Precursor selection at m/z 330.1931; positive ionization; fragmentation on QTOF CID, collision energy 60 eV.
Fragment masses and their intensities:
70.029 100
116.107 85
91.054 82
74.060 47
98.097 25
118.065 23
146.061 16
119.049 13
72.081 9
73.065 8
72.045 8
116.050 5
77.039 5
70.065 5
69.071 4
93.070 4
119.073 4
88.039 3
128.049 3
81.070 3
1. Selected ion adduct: [M+H]+
2. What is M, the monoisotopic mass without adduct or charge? 329.1852
3. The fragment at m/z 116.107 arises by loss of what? C11H10N4O
4. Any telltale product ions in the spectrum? 91.054 = benzyl/tropylium
5. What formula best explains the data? C17H23N5O2
6. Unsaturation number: 9
7. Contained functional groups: urea; benzene ring; morpholine
8. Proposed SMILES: CCC1CN(C(=O)NCc2ccc(Cn3cncn3)cc2)CCO1
